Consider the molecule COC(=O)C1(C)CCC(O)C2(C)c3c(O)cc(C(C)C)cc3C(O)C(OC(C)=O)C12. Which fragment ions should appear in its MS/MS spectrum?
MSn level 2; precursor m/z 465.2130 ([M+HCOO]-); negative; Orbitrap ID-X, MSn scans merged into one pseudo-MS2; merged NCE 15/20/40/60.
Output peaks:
BEGIN PEAKS
419.2053 Th / 1000,
359.1840 Th / 566,
215.1070 Th / 480,
253.1222 Th / 436,
59.0137 Th / 429,
187.1124 Th / 288,
271.1327 Th / 253,
285.1482 Th / 206
END PEAKS
